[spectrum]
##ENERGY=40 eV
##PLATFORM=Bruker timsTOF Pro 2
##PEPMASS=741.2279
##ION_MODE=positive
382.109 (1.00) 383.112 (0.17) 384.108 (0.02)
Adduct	[2M+Na]+
Formula	C19H21NO4S
Fragments	382.109 C19H21NNaO4S+
